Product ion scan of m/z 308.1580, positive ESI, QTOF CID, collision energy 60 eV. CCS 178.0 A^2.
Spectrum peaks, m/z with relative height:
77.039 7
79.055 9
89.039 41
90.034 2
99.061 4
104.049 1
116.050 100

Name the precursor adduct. [M+H]+. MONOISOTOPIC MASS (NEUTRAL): 307.1496. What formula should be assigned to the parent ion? C16H20F2N3O+. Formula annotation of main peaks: 116.050 C5H7FNO+; 99.061 C6H8F+; 77.039 C6H5+. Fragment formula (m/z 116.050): C5H7FNO+. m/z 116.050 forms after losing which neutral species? C11H13FN2. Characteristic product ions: 77.039 = phenyl. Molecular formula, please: C16H19F2N3O. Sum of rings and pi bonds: 8. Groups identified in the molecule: nitrile, urea, benzene ring. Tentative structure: C1CC(NC(=O)N(C)Cc2ccc(C#N)cc2)CCC1(F)F. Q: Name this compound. 3-[(4-cyanophenyl)methyl]-1-(4,4-difluorocyclohexyl)-3-methylurea.
